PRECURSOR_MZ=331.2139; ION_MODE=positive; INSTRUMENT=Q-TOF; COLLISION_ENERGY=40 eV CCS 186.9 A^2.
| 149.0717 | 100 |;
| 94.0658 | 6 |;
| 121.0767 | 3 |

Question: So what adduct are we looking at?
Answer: [M+H]+
Question: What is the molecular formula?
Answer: C18H26N4O2
Question: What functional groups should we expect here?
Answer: amide, pyridine, piperidine
Question: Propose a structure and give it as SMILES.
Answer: CN(C)c1ccc(C(=O)N2CCCC(C(=O)NCC3CC3)C2)cn1
